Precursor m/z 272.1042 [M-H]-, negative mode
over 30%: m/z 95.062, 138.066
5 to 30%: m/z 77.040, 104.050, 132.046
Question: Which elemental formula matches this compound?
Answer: C14H15N3O3
Question: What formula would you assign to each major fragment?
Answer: 138.066 C6H8N3O-, 104.050 C7H6N-, 95.062 C5H7N2-
Question: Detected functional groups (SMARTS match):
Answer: carboxylic acid, amide, benzene ring, pyrazole
Question: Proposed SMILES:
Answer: Cc1cnn(CC(=O)NCc2ccc(C(=O)O)cc2)c1
Question: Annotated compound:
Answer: 4-{[2-(4-methyl-1H-pyrazol-1-yl)acetamido]methyl}benzoic acid
Question: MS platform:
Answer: Bruker timsTOF Pro 2
Question: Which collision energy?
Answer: 40 eV
Question: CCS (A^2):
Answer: 168.8
